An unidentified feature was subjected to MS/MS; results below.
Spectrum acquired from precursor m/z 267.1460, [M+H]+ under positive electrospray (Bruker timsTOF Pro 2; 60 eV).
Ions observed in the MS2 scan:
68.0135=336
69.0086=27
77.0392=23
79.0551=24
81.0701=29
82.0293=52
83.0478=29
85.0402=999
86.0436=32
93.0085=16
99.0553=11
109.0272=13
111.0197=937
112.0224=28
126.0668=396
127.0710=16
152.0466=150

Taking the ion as [M+H]+, the neutral mass is 267.1460 - 1.0073 = 266.1387 Da.
Filtering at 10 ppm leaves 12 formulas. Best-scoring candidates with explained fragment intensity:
C9H19FN4O4 -1.2 ppm, 71%
C10H23N2O4P -3.1 ppm, 52%
C12H18N4O3 +3.1 ppm, 98%
C10H15FN8 -6.2 ppm, 63%
C7H19ClN8O +6.3 ppm, 70%
Top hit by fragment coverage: C12H18N4O3 [+3.1 ppm, RDBE 6]
With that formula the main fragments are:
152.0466 C6H6N3O2+, loss of C6H13NO
126.0668 C5H8N3O+, loss of C7H11NO2
82.0293 C4H4NO+, loss of C8H15N3O2
Fragment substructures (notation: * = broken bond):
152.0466 *C(=O)Nc1cc(OC)ncn1
126.0668 *Nc1cc(OC)ncn1
Spectrum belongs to 1-(6-methoxypyrimidin-4-yl)-3-[(3-methyloxolan-3-yl)methyl]urea (C12H18N4O3); structure given as COc1cc(NC(=O)NCC2(C)CCOC2)ncn1.
Alternative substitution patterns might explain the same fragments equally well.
